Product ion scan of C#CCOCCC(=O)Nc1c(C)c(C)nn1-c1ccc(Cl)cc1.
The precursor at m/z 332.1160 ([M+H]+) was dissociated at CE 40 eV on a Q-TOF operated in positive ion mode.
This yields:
x=248.059 y=16 "C12H11ClN3O+"
x=222.080 y=100 "C11H13ClN3+"
x=167.036 y=10
x=164.026 y=14
x=154.042 y=10
x=146.084 y=39
x=145.078 y=12
Collision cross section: 176.8
